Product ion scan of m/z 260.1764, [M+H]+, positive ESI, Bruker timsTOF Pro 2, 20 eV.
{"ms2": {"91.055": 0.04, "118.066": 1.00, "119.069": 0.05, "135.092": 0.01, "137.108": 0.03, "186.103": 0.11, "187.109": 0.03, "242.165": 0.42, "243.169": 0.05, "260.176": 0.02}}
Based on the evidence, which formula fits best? C15H21N3O
Substructures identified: alcohol; aniline nitrogen; benzene ring; pyrazole
Give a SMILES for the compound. CC(C)Cn1cc(CNc2cccc(CO)c2)cn1
What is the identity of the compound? [3-({[1-(2-methylpropyl)-1H-pyrazol-4-yl]methyl}amino)phenyl]methanol
